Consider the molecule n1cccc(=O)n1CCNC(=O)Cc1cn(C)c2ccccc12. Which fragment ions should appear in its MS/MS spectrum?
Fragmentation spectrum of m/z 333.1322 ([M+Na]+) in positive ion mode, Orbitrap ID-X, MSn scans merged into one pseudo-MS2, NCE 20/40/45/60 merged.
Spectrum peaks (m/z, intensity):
mass/charge, I(rel), label
65.0385, 6, 
121.0282, 8, 
144.0805, 4, C10H10N+
164.1179, 2, 
177.0908, 3, 
333.1322, 100, C17H18N4NaO2+
